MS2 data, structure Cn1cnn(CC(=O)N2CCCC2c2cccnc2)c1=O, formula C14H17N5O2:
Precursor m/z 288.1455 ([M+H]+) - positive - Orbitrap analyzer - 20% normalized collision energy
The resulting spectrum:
112.0501,6;132.0803,16;149.1069,3;288.1455,100
